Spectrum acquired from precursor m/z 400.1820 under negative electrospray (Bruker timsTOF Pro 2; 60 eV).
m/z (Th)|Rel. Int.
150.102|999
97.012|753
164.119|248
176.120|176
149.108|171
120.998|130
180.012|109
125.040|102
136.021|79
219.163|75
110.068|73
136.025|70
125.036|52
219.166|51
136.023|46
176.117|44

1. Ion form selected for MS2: [M-H]-
2. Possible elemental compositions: C20H27N5O2S (+1.8 ppm), C19H29ClFN3O3 (+2.8 ppm), C17H31ClF3N3S (+3.4 ppm), C22H25F2N3O2 (-5.5 ppm), C18H37Cl2NO2S (-7.3 ppm); 83 CHNOPSFCl formulas within 10 ppm
3. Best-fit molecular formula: C20H27N5O2S
4. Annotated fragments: 219.163 C12H19N4-, 180.012 C8H6NO2S-, 176.120 C10H14N3-, 164.119 C9H14N3-, 150.102 C8H12N3-, 149.108 C9H13N2-, 120.998 C6H3NS-, 97.012 C5H5S-
5. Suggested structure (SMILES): Cc1cc(N2CCN(C(=O)CNC(=O)c3ccc(C)s3)CC2)nc(C(C)C)n1
